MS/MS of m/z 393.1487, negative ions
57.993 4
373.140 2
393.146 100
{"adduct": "[M-H]-", "candidate_formulas": "C18H28ClFO6 (+0.3 ppm), C16H28Cl2F4N2 (-1.5 ppm), C20H19FN6O2 (+1.6 ppm), C12H24ClFN10S (-4.8 ppm); 71 CHNOPSFCl formulas within 5 ppm", "formula": "C20H19FN6O2", "fragments": "57.993 CNO2-", "class": "Haloquinolines", "smiles": "O=C(NO)c1cnc(N2CC3C(C2)C3NCc2ccc3cc(F)ccc3n2)nc1", "name": "Nanatinostat", "instrument": "Orbitrap ID-X", "collision_energy": "NCE 20%"}
